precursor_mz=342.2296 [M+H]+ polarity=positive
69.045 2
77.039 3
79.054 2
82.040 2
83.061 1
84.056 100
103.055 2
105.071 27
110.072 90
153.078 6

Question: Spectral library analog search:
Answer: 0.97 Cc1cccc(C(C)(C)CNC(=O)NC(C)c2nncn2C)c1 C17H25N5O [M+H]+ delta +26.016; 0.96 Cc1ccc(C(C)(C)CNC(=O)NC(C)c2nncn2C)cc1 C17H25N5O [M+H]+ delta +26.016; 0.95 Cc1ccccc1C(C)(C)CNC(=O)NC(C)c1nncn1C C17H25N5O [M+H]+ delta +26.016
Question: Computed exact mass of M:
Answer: 341.2216
Question: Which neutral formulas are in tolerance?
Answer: C19H27N5O (+2.2 ppm), C11H31N7O3S (+4.1 ppm), C14H27F4N5 (+6.1 ppm), C12H32N5O4P (+9.2 ppm); 17 CHNOPSFCl formulas within 10 ppm
Question: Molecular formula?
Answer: C19H27N5O
Question: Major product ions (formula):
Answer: 110.072 C5H8N3+, 105.071 C8H9+, 84.056 C3H6N3+
Question: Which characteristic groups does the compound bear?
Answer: urea, benzene ring
Question: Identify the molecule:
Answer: 1-[1-(4-methyl-4H-1,2,4-triazol-3-yl)ethyl]-3-{[1-(3-methylphenyl)cyclopentyl]methyl}urea
Question: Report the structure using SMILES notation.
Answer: Cc1cccc(C2(CNC(=O)NC(C)c3nncn3C)CCCC2)c1
Question: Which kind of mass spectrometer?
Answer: Bruker timsTOF Pro 2
Question: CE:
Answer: 60 eV
Question: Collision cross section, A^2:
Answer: 179.5
